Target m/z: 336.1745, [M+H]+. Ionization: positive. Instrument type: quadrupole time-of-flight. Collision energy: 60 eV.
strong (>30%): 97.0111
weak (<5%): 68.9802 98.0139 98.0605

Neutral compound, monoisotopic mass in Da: 335.1667
Candidate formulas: C17H25N3O2S (+1.4 ppm), C14H26FN3O3S (-2.0 ppm), C12H25F4N3OS (+5.3 ppm), C14H26ClF4NO (+9.9 ppm); 35 CHNOPSFCl formulas within 10 ppm
What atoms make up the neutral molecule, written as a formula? C17H25N3O2S
What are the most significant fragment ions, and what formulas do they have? 97.0111 C5H5S+
Best-matching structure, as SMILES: C1CC(=O)N(CC(=O)NCC2CCN(Cc3cccs3)CC2)C1
